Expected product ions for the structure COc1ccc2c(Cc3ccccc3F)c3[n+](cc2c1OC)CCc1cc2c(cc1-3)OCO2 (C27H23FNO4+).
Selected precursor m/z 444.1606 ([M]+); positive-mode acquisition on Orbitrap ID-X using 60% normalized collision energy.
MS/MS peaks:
Big peaks (> 30 %): 386.120,400.136,414.115,428.131 | Mid-size peaks (5–30 %): 412.136
